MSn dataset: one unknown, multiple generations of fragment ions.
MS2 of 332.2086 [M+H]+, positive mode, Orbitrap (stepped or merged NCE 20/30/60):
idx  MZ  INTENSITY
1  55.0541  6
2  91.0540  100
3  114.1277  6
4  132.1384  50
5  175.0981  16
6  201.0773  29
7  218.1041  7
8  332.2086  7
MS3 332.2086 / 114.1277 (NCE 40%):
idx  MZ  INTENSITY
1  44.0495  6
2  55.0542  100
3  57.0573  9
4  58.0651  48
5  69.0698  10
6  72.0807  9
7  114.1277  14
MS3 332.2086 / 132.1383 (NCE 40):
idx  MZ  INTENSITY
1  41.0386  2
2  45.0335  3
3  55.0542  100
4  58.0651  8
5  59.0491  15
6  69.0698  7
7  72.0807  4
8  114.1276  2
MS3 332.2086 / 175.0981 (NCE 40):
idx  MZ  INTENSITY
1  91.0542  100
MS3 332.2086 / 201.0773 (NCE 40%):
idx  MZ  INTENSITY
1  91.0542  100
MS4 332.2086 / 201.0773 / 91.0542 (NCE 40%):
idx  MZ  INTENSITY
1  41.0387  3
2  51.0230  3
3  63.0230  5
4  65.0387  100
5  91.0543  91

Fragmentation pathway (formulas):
C17H26N5O2+, minus C10H10N4O2 gives C7H16N+
C17H26N5O2+, minus C10H8N4O gives C7H18NO+
C17H26N5O2+, minus C8H15NO2 gives C9H11N4+
C17H26N5O2+, minus C7H17NO gives C10H9N4O+, minus C3H2N4O gives C7H7+
FORMULA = C17H25N5O2
SMILES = CCC(CC)(CO)CNC(=O)Nc1ncn(Cc2ccccc2)n1
